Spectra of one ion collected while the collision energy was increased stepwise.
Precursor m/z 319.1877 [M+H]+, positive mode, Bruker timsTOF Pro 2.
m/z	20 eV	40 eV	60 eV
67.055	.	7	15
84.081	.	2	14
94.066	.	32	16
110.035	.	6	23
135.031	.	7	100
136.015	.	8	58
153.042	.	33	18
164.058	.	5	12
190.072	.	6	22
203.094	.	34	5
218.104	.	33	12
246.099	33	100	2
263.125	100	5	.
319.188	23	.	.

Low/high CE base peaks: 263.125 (C11H15N6O2+) / 135.031 (C5H3N4O+).
Formula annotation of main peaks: 263.125 C11H15N6O2+, 246.099 C11H12N5O2+, 218.104 C10H12N5O+, 203.094 C10H11N4O+, 190.072 C8H8N5O+, 164.058 C6H6N5O+, 135.031 C5H3N4O+, 94.066 C6H8N+
Predicted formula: C15H22N6O2
Structure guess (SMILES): CC(C)(C)n1ncc2c(=O)[nH]c(N3CCCC(C(N)=O)C3)nc21
